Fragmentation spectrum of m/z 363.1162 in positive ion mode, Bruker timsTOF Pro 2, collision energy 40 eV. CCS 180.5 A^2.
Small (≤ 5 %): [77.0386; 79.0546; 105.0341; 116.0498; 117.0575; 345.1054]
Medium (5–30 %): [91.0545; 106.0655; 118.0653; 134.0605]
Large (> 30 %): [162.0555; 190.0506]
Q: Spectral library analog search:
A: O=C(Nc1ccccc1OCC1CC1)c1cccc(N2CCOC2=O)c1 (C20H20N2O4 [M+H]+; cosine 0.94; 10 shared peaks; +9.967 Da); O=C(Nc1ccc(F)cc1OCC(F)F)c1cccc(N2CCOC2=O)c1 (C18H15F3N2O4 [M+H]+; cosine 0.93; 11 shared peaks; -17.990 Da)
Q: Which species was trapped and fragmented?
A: [M+H]+
Q: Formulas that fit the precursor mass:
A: C13H19F5N2O2S (+0.5 ppm), C10H23FN4O5S2 (-1.3 ppm), C13H28ClO5PS (+1.6 ppm), C18H16F2N2O4 (+3.1 ppm); 120 CHNOPSFCl formulas within 10 ppm
Q: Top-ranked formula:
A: C18H16F2N2O4
Q: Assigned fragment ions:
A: 162.0555 C9H8NO2+, 134.0605 C8H8NO+, 91.0545 C7H7+
Q: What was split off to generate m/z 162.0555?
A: C9H9F2NO2
Q: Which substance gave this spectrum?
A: N-[2-(2,2-difluoroethoxy)phenyl]-3-(2-oxo-1,3-oxazolidin-3-yl)benzamide
Q: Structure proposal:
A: O=C(Nc1ccccc1OCC(F)F)c1cccc(N2CCOC2=O)c1
